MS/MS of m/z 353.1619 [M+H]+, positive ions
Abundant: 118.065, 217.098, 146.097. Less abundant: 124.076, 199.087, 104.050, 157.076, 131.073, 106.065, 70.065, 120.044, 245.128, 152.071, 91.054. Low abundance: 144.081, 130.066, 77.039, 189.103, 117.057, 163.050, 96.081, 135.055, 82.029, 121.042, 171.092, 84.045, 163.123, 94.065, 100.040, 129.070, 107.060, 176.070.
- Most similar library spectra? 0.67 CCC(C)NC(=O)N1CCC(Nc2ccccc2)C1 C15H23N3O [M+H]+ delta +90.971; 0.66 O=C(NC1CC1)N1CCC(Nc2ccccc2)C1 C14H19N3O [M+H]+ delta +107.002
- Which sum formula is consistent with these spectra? C19H20N4O3
- PRECURSOR_FORMULA: C19H21N4O3+
- Which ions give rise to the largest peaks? 157.076 C10H9N2+; 146.097 C10H12N+; 131.073 C9H9N+; 124.076 C7H10NO+; 118.065 C8H8N+; 106.065 C7H8N+; 104.050 C7H6N+; 70.065 C4H8N+
- How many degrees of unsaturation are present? 12
- Putative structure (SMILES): O=C(CCc1nc(-c2ccco2)no1)N1CCC(Nc2ccccc2)C1
- Instrument: Bruker timsTOF Pro 2
- Energy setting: 40 eV
- CCS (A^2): 175.1
